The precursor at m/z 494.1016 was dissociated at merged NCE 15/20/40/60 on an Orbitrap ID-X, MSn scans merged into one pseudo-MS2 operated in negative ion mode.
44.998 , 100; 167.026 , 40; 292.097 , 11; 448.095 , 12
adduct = [M+HCOO]-
formula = C25H20ClNO5
fragments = 448.095 C25H19ClNO5-; 292.097 C18H14NO3-; 167.026 C9H8ClO-; 44.998 CHO2-
smiles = CC(C(=O)c1ccc(Cl)cc1)C1(O)C(=O)N(Cc2ccc3c(c2)OCO3)c2ccccc21
name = 1-(1,3-benzodioxol-5-ylmethyl)-3-[2-(4-chlorophenyl)-1-methyl-2-oxoethyl]-3-hydroxy-1,3-dihydro-2H-indol-2-one
